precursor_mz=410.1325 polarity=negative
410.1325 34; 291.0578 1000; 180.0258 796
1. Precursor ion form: [M-H]-
2. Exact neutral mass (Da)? 411.1394
3. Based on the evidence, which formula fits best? C22H19F2N3O3
4. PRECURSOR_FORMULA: C22H18F2N3O3-
5. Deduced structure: Cc1ccc(N2CC(C(=O)NCc3cc(-c4ccc(F)cc4F)on3)CC2=O)cc1
6. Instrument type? Orbitrap ID-X
7. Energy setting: NCE 15
